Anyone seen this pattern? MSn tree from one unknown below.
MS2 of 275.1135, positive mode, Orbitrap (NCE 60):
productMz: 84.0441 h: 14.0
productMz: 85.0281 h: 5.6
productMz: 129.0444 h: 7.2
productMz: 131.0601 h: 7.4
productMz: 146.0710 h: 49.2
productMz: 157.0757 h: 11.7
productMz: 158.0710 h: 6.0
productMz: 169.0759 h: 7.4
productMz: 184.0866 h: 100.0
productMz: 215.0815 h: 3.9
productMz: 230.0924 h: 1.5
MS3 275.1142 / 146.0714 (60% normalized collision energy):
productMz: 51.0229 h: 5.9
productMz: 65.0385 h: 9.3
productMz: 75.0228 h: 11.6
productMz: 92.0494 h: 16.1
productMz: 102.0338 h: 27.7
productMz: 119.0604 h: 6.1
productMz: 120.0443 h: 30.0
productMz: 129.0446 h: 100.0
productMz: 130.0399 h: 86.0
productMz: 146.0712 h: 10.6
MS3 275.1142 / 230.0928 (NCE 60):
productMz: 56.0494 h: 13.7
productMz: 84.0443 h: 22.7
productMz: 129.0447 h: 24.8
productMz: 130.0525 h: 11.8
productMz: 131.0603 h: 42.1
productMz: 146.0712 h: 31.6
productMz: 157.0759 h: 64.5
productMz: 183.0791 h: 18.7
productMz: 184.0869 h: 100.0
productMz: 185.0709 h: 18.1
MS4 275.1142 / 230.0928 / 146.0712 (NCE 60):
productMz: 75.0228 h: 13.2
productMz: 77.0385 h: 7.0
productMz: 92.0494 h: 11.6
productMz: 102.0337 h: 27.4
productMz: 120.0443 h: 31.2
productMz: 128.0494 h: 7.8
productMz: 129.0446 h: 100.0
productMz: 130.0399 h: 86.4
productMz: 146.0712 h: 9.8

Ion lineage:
C13H15N4O3+, minus C5H7NO3 gives C8H8N3+
C13H15N4O3+, minus CH3NO gives C12H12N3O2+, minus C4H4O2 gives C8H8N3+
Q: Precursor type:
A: [M+H]+
Q: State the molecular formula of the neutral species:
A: C13H14N4O3
Q: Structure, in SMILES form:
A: NC(=O)CCC(Nc1ncnc2ccccc12)C(=O)O
